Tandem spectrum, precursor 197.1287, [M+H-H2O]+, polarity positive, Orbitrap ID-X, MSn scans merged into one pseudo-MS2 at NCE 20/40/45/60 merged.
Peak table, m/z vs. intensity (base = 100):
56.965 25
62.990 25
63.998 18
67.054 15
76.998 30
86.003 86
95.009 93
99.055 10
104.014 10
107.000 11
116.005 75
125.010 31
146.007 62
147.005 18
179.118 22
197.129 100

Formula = C10H18N2O3
Fragments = 179.118 C10H15N2O+; 99.055 C4H7N2O+; 67.054 C5H7+
Rdbe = 3
Class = Fatty acids and conjugates
Smiles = CC1NC(=O)NC1CCCCCC(=O)O
Name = d-Desthiobiotin
Reported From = Escherichia coli
